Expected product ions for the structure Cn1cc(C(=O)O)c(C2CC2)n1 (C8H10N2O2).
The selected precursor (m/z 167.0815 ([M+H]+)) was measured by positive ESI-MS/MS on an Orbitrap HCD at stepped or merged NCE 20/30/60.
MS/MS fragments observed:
- BIG PEAKS, over 30%: 121.0759 [C7H9N2+], 149.0709 [C8H9N2O+], 167.0817 [C8H11N2O2+]
- MID-SIZE PEAKS, 5 to 30%: 42.0337, 53.0384, 54.0336, 80.0492, 94.0649, 95.0602 [C5H7N2+], 108.0442, 139.0502 [C6H7N2O2+], 139.0866 [C7H11N2O+]
